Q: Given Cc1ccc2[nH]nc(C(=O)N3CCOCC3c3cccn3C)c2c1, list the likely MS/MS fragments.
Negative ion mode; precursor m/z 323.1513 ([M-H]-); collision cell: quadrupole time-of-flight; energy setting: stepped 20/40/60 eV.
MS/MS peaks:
peaks = {323.1515: 100, 200.0851: 2, 175.0510: 10, 131.0620: 93, 130.0538: 9, 130.0429: 5, 102.0474: 4}
